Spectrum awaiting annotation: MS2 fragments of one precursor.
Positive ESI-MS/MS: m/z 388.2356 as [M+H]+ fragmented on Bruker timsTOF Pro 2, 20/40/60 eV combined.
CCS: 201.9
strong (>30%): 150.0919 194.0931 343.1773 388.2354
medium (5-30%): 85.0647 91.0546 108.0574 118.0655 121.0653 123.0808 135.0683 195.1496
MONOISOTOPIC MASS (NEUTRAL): 387.2270. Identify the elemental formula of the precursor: C20H30N5O3+. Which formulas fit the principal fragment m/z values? 343.1773 C18H23N4O3+, 194.0931 C9H12N3O2+, 150.0919 C9H12NO+, 121.0653 C8H9O+, 118.0655 C8H8N+. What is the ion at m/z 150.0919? C9H12NO+. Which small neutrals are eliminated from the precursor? C2H7N (dimethylamine or ethylamine) to 343.1773. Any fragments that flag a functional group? 91.0546 = benzyl/tropylium. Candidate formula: C20H29N5O3. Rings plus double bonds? 9. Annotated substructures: methoxy; tertiary amine; urea; benzene ring; pyrazole. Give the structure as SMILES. COc1cccc(C(CNC(=O)Nc2cnn(CC3CCCO3)c2)N(C)C)c1.
